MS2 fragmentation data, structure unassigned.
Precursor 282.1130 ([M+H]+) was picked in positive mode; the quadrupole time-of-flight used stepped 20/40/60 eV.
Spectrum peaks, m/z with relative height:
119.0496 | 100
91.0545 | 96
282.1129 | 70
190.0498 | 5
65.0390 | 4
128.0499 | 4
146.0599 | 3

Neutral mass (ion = [M+H]+): 282.1130 - 1.0073 = 281.1057 Da.
How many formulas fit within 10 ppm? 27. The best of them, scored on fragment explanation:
C10H15N7OS -0.6 ppm, 100%
C17H15NO3 +1.9 ppm, 100%
C14H16FNO4 -2.2 ppm, 100%
C7H13F2N7O3 +3.3 ppm, 100%
Coverage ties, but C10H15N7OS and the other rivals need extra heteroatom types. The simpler C17H15NO3 is right (+1.9 ppm; RDBE 11).
Reading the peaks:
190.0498 C10H8NO3+, loss of C7H8
146.0599 C9H8NO+, loss of C8H8O2
128.0499 C9H6N+, loss of C8H10O3
119.0496 C8H7O+, loss of C9H9NO2
91.0545 C7H7+, loss of C10H9NO3; benzyl/tropylium
The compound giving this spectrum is 1-(2-methylbenzoyl)-2,3-dihydro-1H-indole-5-carboxylic acid, C17H15NO3, SMILES Cc1ccccc1C(=O)N1CCc2cc(C(=O)O)ccc21.
